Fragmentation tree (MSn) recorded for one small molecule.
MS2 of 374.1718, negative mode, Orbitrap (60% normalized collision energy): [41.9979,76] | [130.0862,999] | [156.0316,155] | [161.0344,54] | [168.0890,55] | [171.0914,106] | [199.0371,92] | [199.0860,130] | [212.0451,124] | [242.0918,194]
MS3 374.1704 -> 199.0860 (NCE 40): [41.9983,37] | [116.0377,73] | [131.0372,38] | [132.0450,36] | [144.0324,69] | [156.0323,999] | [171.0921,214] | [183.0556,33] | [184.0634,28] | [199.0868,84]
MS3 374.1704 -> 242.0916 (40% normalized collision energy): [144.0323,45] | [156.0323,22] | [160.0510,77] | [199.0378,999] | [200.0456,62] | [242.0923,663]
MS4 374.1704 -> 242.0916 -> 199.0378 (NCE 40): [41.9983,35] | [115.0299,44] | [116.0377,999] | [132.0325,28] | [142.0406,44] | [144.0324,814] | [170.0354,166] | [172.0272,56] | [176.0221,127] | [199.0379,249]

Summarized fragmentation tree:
C19H24N3O5- -(C6H12O3)-> C13H12N3O2- -(C3H7)-> C10H5N3O2-
Question: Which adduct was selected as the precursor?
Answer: [M-H]-
Question: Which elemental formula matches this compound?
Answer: C19H25N3O5
Question: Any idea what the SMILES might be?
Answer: C(C)(C)C(C(=O)NC(CC(C)C)C(=O)O)n1c(=O)[nH]c2ccccc2c1=O
Question: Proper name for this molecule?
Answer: EiM07-17670
